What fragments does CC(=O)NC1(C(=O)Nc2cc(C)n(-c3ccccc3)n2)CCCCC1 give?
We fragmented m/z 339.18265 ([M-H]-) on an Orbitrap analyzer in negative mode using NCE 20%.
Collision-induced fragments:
dominant: 339.18259; 172.08740; 297.17142 | intermediate: 166.08664 | minor: 135.03078
